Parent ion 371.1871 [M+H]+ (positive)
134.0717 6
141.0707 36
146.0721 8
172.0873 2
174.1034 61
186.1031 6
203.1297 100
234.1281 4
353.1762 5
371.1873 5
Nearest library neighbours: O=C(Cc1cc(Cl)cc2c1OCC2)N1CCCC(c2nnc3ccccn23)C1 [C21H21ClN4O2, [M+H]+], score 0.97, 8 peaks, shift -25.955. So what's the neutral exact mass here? 370.1794. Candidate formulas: C23H22N4O (+1.2 ppm), C12H24F2N6O5 (+5.9 ppm), C20H32ClO2P (-8.2 ppm); 64 CHNOPSFCl formulas within 10 ppm. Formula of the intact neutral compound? C23H22N4O. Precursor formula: C23H23N4O+. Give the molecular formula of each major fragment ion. 353.1762 C23H21N4+, 234.1281 C17H16N+, 203.1297 C11H15N4+, 186.1031 C11H12N3+, 174.1034 C10H12N3+, 146.0721 C8H8N3+, 141.0707 C11H9+, 134.0717 C7H8N3+. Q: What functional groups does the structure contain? amide; benzene ring; pyridine; piperidine. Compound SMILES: O=C(Cc1cccc2ccccc12)N1CCCC(c2nnc3ccccn23)C1. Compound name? 2-(naphthalen-1-yl)-1-(3-{[1,2,4]triazolo[4,3-a]pyridin-3-yl}piperidin-1-yl)ethan-1-one. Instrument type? Bruker timsTOF Pro 2. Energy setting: 40 eV. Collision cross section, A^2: 174.5.
